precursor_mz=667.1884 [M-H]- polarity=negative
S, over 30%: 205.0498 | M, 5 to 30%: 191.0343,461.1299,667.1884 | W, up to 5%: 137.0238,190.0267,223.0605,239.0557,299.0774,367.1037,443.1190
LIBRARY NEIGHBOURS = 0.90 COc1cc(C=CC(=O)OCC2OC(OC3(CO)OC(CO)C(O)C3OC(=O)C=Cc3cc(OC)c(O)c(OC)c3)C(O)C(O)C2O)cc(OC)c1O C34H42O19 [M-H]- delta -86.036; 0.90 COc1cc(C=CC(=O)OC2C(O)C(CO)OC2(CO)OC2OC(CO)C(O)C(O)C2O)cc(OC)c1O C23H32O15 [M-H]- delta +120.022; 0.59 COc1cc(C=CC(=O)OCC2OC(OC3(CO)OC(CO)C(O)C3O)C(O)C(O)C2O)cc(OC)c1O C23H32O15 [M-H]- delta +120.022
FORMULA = C30H36O17
CLASS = Phenylpropanoids and polyketides > Cinnamic acids and derivatives
NP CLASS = Shikimates and Phenylpropanoids > Phenylpropanoids (C6-C3) > Cinnamic acids and derivatives
SMILES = COc1cc(C=CC(=O)OC2C(O)C(CO)OC2(CO)OC2OC(COC(=O)c3ccc(O)cc3)C(O)C(O)C2O)cc(OC)c1O
NAME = Tenuifoliside B
INSTRUMENT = Orbitrap ID-X
COLLISION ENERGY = 20% (normalized)
